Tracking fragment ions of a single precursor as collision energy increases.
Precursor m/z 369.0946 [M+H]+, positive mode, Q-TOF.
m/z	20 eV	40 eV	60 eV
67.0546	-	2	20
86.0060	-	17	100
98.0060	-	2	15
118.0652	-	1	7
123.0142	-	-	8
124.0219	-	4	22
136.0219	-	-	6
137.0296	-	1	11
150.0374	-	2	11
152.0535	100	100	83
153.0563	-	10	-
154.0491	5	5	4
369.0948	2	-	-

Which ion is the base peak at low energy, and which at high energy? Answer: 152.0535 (C8H10NS+) and 86.0060 (C3H4NS+), respectively.
Fragments	152.0535 C8H10NS+; 150.0374 C8H8NS+; 137.0296 C7H7NS+; 124.0219 C6H6NS+; 98.0060 C4H4NS+; 86.0060 C3H4NS+; 67.0546 C5H7+
Formula	C16H20N2O4S2
Smiles	COc1cc(OC)cc(S(=O)(=O)NC2(c3nccs3)CCCC2)c1
